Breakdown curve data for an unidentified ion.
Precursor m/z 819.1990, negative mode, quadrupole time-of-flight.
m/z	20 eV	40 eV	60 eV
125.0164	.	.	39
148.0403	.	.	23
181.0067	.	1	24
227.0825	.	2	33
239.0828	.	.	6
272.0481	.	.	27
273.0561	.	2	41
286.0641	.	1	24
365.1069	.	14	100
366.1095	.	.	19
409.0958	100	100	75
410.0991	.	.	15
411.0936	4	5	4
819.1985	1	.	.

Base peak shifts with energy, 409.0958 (C22H18ClN2O4-) first, then 365.1069 (C21H18ClN2O2-) at the top of the ramp.
Adduct	[2M-H]-
Fragments	409.0958 C22H18ClN2O4-; 365.1069 C21H18ClN2O2-; 286.0641 C16H13ClNO2-; 272.0481 C15H11ClNO2-; 227.0825 C13H11N2O2-; 181.0067 C9H6ClO2-; 148.0403 C8H6NO2-; 125.0164 C7H6Cl-
Formula	C22H19ClN2O4
Smiles	O=C(NC(Cc1cccc(Cl)c1)C(=O)O)c1cccc(OCc2cccnc2)c1
